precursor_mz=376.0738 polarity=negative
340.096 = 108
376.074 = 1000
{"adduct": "[M+Cl]-", "formula": "C17H16ClN5O", "groups": "urea, benzene ring, pyridine, imidazole, aryl chloride", "smiles": "c1(Cl)cccc(CNC(=O)NCc2ccnc(-n3ccnc3)c2)c1", "instrument": "Orbitrap ID-X", "collision_energy": "NCE 15"}
